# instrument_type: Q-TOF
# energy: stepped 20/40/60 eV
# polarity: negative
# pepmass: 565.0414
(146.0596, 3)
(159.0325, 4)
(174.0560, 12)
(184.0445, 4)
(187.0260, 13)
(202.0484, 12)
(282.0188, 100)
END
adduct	[2M-H]-
formula	C12H10ClNO5
fragments	174.0560 C10H8NO2-
smiles	c1(CNC(=O)c2ccc(Cl)o2)cc(C(=O)O)c(C)o1
